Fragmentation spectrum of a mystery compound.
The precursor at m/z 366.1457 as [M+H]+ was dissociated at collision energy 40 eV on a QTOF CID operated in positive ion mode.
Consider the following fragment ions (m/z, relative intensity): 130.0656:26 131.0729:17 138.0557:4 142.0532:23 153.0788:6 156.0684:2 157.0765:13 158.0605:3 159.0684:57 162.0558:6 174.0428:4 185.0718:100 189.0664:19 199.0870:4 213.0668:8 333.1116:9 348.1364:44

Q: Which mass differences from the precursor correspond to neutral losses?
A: H2O (water) to 348.1364
Q: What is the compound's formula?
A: C20H19N3O4
Q: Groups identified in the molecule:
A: amide; methoxy; benzene ring
Q: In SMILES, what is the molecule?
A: COc1ccc(NC(=O)c2nn(-c3ccc(C)cc3)ccc2=O)c(OC)c1
